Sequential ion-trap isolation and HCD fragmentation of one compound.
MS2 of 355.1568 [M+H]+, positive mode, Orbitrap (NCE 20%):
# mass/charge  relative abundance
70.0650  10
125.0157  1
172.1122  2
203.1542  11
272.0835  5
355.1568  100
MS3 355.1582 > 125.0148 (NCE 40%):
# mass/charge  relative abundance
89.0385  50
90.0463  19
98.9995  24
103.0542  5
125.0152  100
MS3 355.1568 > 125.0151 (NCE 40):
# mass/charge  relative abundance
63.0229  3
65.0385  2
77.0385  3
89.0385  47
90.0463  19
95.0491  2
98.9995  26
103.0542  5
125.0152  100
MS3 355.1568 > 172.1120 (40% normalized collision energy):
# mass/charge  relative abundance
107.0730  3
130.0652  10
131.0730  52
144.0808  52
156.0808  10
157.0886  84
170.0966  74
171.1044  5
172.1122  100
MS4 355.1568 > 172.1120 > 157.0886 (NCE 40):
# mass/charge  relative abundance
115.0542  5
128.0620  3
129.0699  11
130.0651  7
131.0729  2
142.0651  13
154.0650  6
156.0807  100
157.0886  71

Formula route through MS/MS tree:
C21H24ClN2O+ -(C14H18N2O)-> C7H6Cl+
C21H24ClN2O+ -(C14H18N2O)-> C7H6Cl+
C21H24ClN2O+ -(C9H10ClNO)-> C12H14N+ -(CH3)-> C11H11N+
Question: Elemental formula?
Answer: C21H23ClN2O
Question: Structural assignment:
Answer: c12cc(C)ccc1N(C(=O)Cc1ccc(Cl)cc1)C1CCN(C)CC21
